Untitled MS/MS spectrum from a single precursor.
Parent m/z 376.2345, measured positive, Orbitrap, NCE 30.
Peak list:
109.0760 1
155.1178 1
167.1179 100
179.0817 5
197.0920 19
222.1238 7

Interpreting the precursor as [M+H]+ gives M = 376.2345 - 1.0073, i.e. 375.2272 Da.
Mass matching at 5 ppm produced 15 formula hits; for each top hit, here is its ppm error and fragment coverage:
C19H29N5O3 +0.5 ppm, 100%
C16H30FN5O4 -2.6 ppm, 92%
C14H30ClN9O +2.8 ppm, 100%
C13H30N9O2P +3.2 ppm, 100%
Tie-break: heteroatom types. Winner C19H29N5O3 (+0.5 ppm, RDBE 8); runner-up C14H30ClN9O needs more element kinds.
Assigned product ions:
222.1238 C11H16N3O2+, loss of C8H14N2O
179.0817 C9H11N2O2+, loss of C10H19N3O
167.1179 C9H15N2O+, loss of C10H15N3O2
The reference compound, c1(C)nn(CCOC)c(C)c1CN(C)C(=O)c1n[nH]c2c1CC(C)OC2C, has the formula C19H29N5O3.
